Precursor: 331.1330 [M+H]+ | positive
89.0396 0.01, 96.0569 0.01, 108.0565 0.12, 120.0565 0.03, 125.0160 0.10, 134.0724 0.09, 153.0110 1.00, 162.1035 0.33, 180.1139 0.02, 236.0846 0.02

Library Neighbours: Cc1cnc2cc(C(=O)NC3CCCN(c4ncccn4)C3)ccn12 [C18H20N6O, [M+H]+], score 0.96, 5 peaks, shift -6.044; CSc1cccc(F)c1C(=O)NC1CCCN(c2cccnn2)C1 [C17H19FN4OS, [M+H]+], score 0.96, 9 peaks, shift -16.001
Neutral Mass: 330.1247
Formula: C17H19ClN4O
Fragments: 153.0110 C8H6ClO+; 125.0160 C7H6Cl+; 108.0565 C5H6N3+
Diagnostic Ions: 125.0160 = chlorobenzyl
Groups: amide; benzene ring; piperidine; aryl chloride
Smiles: Cc1ccc(C(=O)NC2CCCN(c3cccnn3)C2)c(Cl)c1
Instrument: Bruker timsTOF Pro 2
Collision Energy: 40 eV
Ccs: 174.5
